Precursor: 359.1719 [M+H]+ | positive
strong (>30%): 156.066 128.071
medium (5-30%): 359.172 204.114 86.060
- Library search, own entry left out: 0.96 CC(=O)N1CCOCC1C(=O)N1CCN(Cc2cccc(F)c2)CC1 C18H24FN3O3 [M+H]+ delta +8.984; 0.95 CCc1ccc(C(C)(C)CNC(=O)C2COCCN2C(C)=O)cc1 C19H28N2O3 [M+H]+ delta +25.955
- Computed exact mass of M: 358.1641
- Based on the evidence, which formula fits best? C18H22N4O4
- Compute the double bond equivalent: 10
- Suggested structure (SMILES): CC(=O)N1CCOCC1C(=O)N1CCN(c2nc3ccccc3o2)CC1
- Which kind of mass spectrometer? Bruker timsTOF Pro 2
- Collision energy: 20 eV
- CCS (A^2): 174.7
